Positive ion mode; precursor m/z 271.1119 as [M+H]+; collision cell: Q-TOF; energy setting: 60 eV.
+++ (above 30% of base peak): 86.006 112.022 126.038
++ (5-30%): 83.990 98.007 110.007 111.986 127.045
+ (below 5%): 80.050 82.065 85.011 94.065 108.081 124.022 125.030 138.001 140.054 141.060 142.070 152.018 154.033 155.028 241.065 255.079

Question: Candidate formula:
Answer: C12H18N2O3S
Question: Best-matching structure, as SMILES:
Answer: CC(C)(C)c1ncc(C(=O)NCCCC(=O)O)s1
Question: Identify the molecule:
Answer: 4-[(2-tert-butyl-1,3-thiazol-5-yl)formamido]butanoic acid
